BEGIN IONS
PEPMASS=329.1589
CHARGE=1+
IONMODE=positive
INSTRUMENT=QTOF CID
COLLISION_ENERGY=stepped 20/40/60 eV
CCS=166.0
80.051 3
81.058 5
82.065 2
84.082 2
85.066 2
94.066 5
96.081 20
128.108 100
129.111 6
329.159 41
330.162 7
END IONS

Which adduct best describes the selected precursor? [M+H]+. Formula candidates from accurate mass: C15H19F3N4O (+1.6 ppm), C12H21ClN8O (-3.2 ppm), C14H23F3O5 (+5.7 ppm); 46 CHNOPSFCl formulas within 10 ppm. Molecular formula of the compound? C15H19F3N4O. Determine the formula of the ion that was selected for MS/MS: C15H20F3N4O+. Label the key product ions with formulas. 128.108 C7H14NO+, 96.081 C6H10N+. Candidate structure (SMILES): COC1CC(CN(C)c2nc(C(F)(F)F)ccc2C#N)N(C)C1.
